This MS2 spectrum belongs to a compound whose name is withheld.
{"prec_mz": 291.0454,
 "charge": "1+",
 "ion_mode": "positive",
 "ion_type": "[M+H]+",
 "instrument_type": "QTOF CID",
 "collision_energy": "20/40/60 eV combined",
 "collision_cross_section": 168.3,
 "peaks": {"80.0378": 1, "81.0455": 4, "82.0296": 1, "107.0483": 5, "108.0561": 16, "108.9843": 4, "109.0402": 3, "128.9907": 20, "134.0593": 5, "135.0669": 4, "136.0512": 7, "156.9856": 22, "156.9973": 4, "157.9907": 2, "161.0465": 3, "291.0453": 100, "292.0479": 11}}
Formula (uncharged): C13H8ClFN4O
Deduced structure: O=C(Nc1ccc2nncn2c1)c1ccc(F)c(Cl)c1
